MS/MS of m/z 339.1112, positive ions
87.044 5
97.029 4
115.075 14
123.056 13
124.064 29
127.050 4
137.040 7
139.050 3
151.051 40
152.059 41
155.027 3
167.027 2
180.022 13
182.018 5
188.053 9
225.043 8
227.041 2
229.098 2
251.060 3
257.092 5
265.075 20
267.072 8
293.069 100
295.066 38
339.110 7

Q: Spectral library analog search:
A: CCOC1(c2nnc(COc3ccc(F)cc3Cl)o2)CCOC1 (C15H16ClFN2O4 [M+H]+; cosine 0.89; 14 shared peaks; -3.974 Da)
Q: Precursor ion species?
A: [M+H]+
Q: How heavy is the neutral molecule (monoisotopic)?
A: 338.1033
Q: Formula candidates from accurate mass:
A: C16H19ClN2O4 (+1.7 ppm), C15H24Cl2O4 (-3.7 ppm), C10H14N10O2S (+5.1 ppm), C7H15F5N8S (-6.3 ppm); 80 CHNOPSFCl formulas within 10 ppm
Q: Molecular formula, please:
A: C16H19ClN2O4
Q: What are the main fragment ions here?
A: 293.069 C14H14ClN2O3+; 265.075 C13H14ClN2O2+; 152.059 C7H8N2O2+; 151.051 C7H7N2O2+; 124.064 C6H8N2O+
Q: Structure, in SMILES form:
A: C1(OCC)(c2nnc(COc3c(C)cccc3Cl)o2)CCOC1
Q: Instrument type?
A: Bruker timsTOF Pro 2
Q: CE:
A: 20 eV
Q: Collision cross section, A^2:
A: 175.6
